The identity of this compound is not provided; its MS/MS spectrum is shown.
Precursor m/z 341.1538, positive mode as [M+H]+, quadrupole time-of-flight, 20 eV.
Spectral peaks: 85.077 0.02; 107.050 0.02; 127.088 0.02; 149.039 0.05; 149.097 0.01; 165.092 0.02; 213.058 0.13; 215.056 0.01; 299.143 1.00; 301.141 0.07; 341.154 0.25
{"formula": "C16H24N2O4S", "groups": "amide; methoxy; sulfonamide; benzene ring; piperazine", "smiles": "COc1ccc(C(C)C)cc1S(=O)(=O)N1CCN(C(C)=O)CC1"}
